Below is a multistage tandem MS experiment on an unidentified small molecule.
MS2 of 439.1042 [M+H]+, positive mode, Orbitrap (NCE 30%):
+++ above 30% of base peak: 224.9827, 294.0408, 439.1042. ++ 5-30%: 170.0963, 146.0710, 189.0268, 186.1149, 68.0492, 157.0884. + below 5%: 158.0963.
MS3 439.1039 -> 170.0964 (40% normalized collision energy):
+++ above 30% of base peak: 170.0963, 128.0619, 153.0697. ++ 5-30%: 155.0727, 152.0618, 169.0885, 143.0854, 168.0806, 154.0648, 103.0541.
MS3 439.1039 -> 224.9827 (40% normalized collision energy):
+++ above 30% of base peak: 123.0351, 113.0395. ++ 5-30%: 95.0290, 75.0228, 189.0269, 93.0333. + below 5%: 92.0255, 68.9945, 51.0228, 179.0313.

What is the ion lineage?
C19H18F3N4O3S+ -(C12H14N4)-> C7H4F3O3S+
formula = C19H17F3N4O3S
smiles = O=S(=O)(c1ccc(OC(F)(F)F)cc1)N1CCC(n2cc(-c3ccccc3)nn2)C1
